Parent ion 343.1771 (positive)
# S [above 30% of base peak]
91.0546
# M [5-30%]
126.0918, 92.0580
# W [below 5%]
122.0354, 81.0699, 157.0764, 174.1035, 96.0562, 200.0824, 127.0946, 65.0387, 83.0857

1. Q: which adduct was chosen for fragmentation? [M+H]+
2. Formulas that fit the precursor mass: C10H24ClFN8O2 (+1.0 ppm), C18H22N4O3 (+1.8 ppm), C13H22F4N4O2 (+5.7 ppm), C15H32ClO4P (-8.3 ppm); 48 CHNOPSFCl formulas within 10 ppm
3. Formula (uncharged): C18H22N4O3
4. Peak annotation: 126.0918 C7H12NO+; 122.0354 C5H4N3O+; 91.0546 C7H7+
5. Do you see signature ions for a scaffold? 91.0546 = benzyl/tropylium
6. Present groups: carboxylic acid, urea, benzene ring, pyrazole
7. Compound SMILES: O=C(Nc1cnn(Cc2ccccc2)c1)NC1CCC(C(=O)O)CC1
8. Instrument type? Bruker timsTOF Pro 2
9. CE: 40 eV
10. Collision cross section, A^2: 191.4
